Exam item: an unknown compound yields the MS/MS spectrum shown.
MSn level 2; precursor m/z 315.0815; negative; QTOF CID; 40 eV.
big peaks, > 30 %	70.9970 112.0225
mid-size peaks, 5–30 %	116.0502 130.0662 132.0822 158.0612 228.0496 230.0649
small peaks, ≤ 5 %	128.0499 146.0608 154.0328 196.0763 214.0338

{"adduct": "[M-H]-", "formula": "C16H16N2O3S", "smiles": "Cc1nc(C)c(C(=O)N2CC(CC(=O)O)c3ccccc32)s1"}
